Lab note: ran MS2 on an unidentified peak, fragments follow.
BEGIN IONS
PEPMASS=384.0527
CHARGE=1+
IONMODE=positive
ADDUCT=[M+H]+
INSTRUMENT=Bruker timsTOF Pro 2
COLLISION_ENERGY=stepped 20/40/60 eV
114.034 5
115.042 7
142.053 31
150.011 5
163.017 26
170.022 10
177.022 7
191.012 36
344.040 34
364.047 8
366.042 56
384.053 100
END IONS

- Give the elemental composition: C17H10ClF4N3O
- Title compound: N-[1-(2-chlorophenyl)-1H-pyrazol-3-yl]-4-fluoro-2-(trifluoromethyl)benzamide
- Compound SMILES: O=C(Nc1ccn(-c2ccccc2Cl)n1)c1ccc(F)cc1C(F)(F)F
